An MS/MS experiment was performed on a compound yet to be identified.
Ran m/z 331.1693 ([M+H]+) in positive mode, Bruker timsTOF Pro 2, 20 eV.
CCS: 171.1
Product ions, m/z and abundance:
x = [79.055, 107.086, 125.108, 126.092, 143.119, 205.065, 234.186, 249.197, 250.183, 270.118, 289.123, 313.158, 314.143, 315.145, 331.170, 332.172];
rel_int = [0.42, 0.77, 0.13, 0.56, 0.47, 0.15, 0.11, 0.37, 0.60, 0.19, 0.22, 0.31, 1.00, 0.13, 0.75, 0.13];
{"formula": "C15H26N2O4S", "smiles": "NC(=O)CC1CCN(S(=O)(=O)CC2CCC(C3CC3)O2)CC1"}
